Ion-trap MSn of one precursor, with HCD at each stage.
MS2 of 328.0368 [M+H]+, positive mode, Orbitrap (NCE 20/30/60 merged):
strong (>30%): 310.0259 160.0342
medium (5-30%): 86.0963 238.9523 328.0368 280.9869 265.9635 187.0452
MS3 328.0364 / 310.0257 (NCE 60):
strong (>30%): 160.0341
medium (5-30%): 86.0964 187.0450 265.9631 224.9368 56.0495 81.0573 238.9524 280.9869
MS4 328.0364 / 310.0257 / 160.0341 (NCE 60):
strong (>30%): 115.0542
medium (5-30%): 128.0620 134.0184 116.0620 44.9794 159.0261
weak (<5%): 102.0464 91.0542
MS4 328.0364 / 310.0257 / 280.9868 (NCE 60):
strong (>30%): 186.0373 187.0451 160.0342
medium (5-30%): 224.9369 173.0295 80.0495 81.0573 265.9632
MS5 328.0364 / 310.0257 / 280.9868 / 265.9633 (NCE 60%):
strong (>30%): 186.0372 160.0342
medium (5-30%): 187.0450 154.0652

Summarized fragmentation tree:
C14H19BrNOS+, minus H2O gives C14H17BrNS+, minus C4H9BrN gives C10H8S+
C14H19BrNOS+, minus H2O gives C14H17BrNS+, minus C2H5 gives C12H12BrNS+, minus CH3 gives C11H9BrNS+
1. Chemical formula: C14H18BrNOS
2. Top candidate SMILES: CCN(CC)CC(O)c1cc2cc(Br)ccc2s1
3. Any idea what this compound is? 1-(5-bromo-1-benzothien-2-yl)-2-(diethylamino)ethanol
